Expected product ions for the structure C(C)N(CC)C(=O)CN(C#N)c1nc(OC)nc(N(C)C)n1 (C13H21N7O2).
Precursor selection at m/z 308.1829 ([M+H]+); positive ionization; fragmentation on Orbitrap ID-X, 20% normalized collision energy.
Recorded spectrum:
peaks <- data.frame(mz = c(96.0807, 169.1084, 170.1037, 207.0990, 220.1194, 235.0939, 265.1771, 308.1830),
  intensity = c(56, 41, 224, 28, 100, 485, 999, 138))
